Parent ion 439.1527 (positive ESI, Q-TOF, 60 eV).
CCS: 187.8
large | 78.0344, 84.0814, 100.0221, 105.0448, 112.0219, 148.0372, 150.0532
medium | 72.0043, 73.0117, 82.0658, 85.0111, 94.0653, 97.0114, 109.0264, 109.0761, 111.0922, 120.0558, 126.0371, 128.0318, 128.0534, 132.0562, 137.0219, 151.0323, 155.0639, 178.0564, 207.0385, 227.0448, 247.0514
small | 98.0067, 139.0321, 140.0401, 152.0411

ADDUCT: [M+H]+
NEUTRAL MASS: 438.1450
CANDIDATE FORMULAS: C19H21F3N6OS (+1.0 ppm), C18H19N10O2P (+5.5 ppm), C18H23ClN6O5 (+8.2 ppm), C20H27ClN4O3S (-8.7 ppm); 249 CHNOPSFCl formulas within 10 ppm
FORMULA: C19H21F3N6OS
PRECURSOR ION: C19H22F3N6OS+
FRAGMENTS: 227.0448 C10H9F2N2S+, 155.0639 C7H11N2S+, 150.0532 C6H7F3N+, 148.0372 C6H5F3N+, 132.0562 C7H6N3+, 120.0558 C6H6N3+, 112.0219 C5H6NS+, 78.0344 C5H4N+
SMILES: CN(C)Cc1cnc(CN2CCC(c3nc(-c4ccccn4)no3)(C(F)(F)F)C2)s1
